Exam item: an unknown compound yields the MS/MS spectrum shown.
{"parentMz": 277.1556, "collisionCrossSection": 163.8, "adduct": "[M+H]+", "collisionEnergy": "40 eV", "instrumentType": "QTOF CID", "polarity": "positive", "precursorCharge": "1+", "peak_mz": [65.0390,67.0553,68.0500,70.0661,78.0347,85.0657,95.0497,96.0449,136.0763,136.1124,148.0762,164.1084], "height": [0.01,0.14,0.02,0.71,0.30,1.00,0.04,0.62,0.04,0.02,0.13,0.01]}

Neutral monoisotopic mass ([M+H]+): 277.1556 - 1.0073 = 276.1483 Da
Of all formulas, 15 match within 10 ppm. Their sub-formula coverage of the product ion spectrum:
C12H21FN2O4 -0.8 ppm, 96%
C8H20N8OS +0.9 ppm, 99%
C15H20N2O3 +3.4 ppm, 100%
C8H17FN8O2 +9.0 ppm, 100%
Tie-break: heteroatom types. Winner C15H20N2O3 (+3.4 ppm, RDBE 7); runner-up C8H17FN8O2 needs more element kinds.
So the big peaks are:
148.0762 C9H10NO+, loss of C6H11NO2
136.0763 C8H10NO+, loss of C7H11NO2
96.0449 C5H6NO+, loss of C10H15NO2
95.0497 C6H7O+, loss of C9H14N2O2
85.0657 C5H9O+, loss of C10H12N2O2
78.0347 C5H4N+, loss of C10H17NO3
70.0661 C4H8N+, loss of C11H13NO3; pyrrolinium (proline/pyrrolidine immonium)
67.0553 C5H7+, loss of C10H14N2O3
Our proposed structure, CC1CCC(C(=O)N2CCC(Oc3ccccn3)C2)O1, matches the formula C15H20N2O3.
